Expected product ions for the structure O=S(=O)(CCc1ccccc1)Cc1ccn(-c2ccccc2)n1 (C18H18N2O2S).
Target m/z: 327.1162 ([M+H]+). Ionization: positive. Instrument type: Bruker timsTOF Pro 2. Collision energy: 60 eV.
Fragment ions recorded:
Abundant [> 30 %]: 77.039, 103.055, 116.051, 117.058, 130.066, 157.077
Less abundant [5–30 %]: 128.050, 156.069
